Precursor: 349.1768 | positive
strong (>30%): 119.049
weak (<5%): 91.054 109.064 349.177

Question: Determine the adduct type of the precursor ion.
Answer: [M+H]+
Question: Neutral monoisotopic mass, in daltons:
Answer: 348.1699
Question: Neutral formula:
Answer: C19H20N6O
Question: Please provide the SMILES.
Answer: Cc1ccccc1C(=O)N1CCN(c2cc(-n3cccn3)ncn2)CC1
Question: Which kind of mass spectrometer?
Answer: Orbitrap ID-X
Question: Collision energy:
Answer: NCE 30
